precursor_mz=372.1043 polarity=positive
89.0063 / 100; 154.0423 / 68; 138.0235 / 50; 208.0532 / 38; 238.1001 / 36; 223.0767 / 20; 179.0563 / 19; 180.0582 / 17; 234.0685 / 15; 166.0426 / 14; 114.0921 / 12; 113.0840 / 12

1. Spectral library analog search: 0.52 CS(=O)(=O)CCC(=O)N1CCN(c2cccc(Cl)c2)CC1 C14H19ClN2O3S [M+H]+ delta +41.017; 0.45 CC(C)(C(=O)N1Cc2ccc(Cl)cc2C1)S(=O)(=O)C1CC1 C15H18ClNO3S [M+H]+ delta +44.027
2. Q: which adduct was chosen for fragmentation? [M+H]+
3. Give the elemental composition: C17H22ClNO4S
4. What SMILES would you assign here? C1(S(=O)(=O)C(C)(C)C(=O)N2CCOC(c3cccc(Cl)c3)C2)CC1
5. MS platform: Bruker timsTOF Pro 2
6. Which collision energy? 40 eV
7. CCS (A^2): 184.6
